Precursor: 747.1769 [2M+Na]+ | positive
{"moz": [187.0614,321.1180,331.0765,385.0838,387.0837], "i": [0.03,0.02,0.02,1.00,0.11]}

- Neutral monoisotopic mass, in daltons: 362.0936
- Formula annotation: C17H18N2O5S
- Instrument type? Bruker timsTOF Pro 2
- Collision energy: 40 eV
- Collision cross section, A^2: 259.3
